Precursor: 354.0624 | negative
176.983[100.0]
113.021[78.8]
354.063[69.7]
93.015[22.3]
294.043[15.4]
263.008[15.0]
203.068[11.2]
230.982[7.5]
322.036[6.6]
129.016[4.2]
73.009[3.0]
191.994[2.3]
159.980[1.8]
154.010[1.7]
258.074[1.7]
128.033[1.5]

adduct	[M-H]-
candidate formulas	C9H21ClF2N3O3PS (-0.3 ppm), C8H17ClF3N5O3S (+1.1 ppm), C11H19ClFN5OS2 (-1.9 ppm), C16H15F2NO4S (+1.9 ppm), C9H7F6N9 (-9.0 ppm); 111 CHNOPSFCl formulas within 10 ppm
formula	C16H15F2NO4S
precursor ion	C16H14F2NO4S-
fragments	322.036 C15H10F2NO3S-; 294.043 C14H10F2NO2S-; 263.008 C9H7F2NO4S-; 230.982 C8H3F2NO3S-; 176.983 C6H3F2O2S-; 113.021 C6H3F2-; 93.015 C6H2F-; 73.009 C6H-
groups	ester; methoxy; sulfonamide; benzene ring; aryl fluoride
smiles	COC(=O)C(Cc1ccccc1)NS(=O)(=O)c1cc(F)cc(F)c1
instrument	Bruker timsTOF Pro 2
collision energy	stepped 20/40/60 eV
ccs	174.1
